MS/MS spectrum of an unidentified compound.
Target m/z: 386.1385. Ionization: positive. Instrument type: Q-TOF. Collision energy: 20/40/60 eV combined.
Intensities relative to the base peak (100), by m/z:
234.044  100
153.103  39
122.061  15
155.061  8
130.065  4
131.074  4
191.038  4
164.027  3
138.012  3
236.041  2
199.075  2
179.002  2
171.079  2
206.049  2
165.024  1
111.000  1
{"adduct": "[M+H]+", "neutral_mass": "385.1306", "precursor_ion": "C19H21ClN5O2+", "fragments": "234.044 C11H9ClN3O+; 191.038 C10H8ClN2+; 153.103 C8H13N2O+; 122.061 C7H8NO+", "formula": "C19H20ClN5O2", "rdbe": "12", "groups": "methoxy, urea, benzene ring, pyridine, pyrazole, aryl chloride", "smiles": "COc1cccc(CN(C)C(=O)Nc2nn(-c3ccccc3Cl)cc2C)n1"}
